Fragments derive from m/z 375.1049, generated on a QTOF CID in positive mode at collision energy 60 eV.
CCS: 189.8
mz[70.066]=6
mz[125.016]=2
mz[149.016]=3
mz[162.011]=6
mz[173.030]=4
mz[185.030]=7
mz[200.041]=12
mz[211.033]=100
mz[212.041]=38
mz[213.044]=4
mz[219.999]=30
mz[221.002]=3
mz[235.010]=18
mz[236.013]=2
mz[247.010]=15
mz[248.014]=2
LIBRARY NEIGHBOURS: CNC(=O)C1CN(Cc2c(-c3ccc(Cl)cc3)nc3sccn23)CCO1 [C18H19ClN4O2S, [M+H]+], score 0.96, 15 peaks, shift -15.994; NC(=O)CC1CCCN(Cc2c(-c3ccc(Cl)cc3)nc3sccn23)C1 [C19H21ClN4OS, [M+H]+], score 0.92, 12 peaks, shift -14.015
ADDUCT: [M+H]+
CANDIDATE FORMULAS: C18H19ClN4OS (+2.2 ppm), C10H15ClF4N8O (-4.6 ppm), C14H25F2O3PS2 (+6.8 ppm), C18H16ClFN4O2 (+8.1 ppm), C17H18ClF3N2O2 (-8.7 ppm); 150 CHNOPSFCl formulas within 10 ppm
FORMULA: C18H19ClN4OS
FRAGMENTS: 247.010 C12H8ClN2S+, 235.010 C11H8ClN2S+, 211.033 C12H7N2S+, 162.011 C7H4N3S+, 70.066 C4H8N+
SMILES: CNC(=O)C1CCCN1Cc1c(-c2ccc(Cl)cc2)nc2sccn12
NAME: 1-{[6-(4-chlorophenyl)imidazo[2,1-b][1,3]thiazol-5-yl]methyl}-N-methylpyrrolidine-2-carboxamide
